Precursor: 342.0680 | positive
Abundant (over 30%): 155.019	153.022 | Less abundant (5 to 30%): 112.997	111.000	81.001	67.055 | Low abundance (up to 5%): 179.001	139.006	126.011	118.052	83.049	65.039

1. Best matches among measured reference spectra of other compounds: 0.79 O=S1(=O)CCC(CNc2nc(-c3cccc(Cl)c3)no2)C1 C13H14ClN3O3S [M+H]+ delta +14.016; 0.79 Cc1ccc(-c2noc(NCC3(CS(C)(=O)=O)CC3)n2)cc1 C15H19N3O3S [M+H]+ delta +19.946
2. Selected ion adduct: [M+H]+
3. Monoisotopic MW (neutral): 341.0601
4. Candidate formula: C14H16ClN3O3S
5. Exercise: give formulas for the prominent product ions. 153.022 C7H6ClN2+; 111.000 C6H4Cl+; 67.055 C5H7+
6. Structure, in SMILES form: CS(=O)(=O)CC1(CNc2nc(-c3ccc(Cl)cc3)no2)CC1
7. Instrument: Bruker timsTOF Pro 2
8. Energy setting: 40 eV
9. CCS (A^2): 175.8
